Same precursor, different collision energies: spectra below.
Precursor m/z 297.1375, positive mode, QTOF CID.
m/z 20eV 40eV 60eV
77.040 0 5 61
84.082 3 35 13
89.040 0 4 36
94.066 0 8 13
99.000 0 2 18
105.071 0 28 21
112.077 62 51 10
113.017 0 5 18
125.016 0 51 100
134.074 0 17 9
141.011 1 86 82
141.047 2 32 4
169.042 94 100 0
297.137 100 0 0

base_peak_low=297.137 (C15H22ClN2O2+); base_peak_high=125.016 (C7H6Cl+)
{"adduct": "[M+H]+", "fragments": "169.042 C9H10ClO+; 141.047 C8H10Cl+; 141.011 C7H6ClO+; 125.016 C7H6Cl+; 113.017 C6H6Cl+; 112.077 C6H10NO+; 105.071 C8H9+; 99.000 C5H4Cl+", "formula": "C15H21ClN2O2", "smiles": "CCOc1cc(Cl)ccc1CNC(=O)C1CCNCC1"}
